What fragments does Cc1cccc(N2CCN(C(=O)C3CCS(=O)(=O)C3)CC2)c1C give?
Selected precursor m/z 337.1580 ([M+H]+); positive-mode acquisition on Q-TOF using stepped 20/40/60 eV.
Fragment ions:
peak_mz=129.001; int=8; id=C5H5O2S+
peak_mz=132.081; int=6; id=C9H10N+
peak_mz=133.089; int=12; id=C9H11N+
peak_mz=148.113; int=22; id=C10H14N+
peak_mz=150.092; int=8; id=C9H12NO+
peak_mz=191.155; int=17; id=C12H19N2+
peak_mz=216.069; int=7; id=C9H14NO3S+
peak_mz=337.159; int=100; id=C17H25N2O3S+
Collision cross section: 176.7
